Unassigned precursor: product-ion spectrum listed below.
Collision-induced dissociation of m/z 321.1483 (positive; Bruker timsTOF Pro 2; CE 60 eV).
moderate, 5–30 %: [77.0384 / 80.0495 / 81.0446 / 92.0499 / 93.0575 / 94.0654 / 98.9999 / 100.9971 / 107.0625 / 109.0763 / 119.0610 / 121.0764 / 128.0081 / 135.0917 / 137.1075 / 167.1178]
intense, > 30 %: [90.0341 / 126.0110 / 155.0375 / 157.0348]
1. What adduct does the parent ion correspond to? [M+H]+
2. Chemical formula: C16H21ClN4O
3. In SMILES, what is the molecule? CCn1cc(C2OCCC2CNc2nccc(C)c2Cl)cn1
4. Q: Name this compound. rac-3-chloro-N-{[(2R,3S)-2-(1-ethyl-1H-pyrazol-4-yl)oxolan-3-yl]methyl}-4-methylpyridin-2-amine
